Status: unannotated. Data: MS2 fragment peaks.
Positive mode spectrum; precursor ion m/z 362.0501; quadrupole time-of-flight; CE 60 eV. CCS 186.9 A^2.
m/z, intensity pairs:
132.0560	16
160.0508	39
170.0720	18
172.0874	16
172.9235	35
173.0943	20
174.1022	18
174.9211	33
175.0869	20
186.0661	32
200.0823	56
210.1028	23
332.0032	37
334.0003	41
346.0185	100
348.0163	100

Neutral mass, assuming [M+H]+: 362.0501 - 1.0073 = 361.0428 Da.
Elemental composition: C16H16BrN3O2, +0.7 ppm, RDBE 10.
Explaining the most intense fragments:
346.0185 C15H13BrN3O2+, loss of CH4
332.0032 C14H11BrN3O2+, loss of C2H6
200.0823 C11H10N3O+, loss of C5H7BrO
174.1022 C10H12N3+, loss of C6H5BrO2
172.9235 C5H2BrO2+, loss of C11H15N3
172.0874 C10H10N3+, loss of C6H7BrO2
170.0720 C10H8N3+, loss of C6H9BrO2
160.0508 C8H6N3O+, loss of C8H11BrO
132.0560 C7H6N3+, loss of C9H11BrO2
Interpreted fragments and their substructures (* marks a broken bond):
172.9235 *C(=O)c1ccc(Br)o1
160.0508 *C(=O)Nc1ccc2[nH]c(*)nc2c1
132.0560 *Nc1ccc2[nH]c(*)nc2c1
In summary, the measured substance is Brc1ccc(C(=O)Nc2ccc3[nH]c(C(C)(C)C)nc3c2)o1, of composition C16H16BrN3O2.
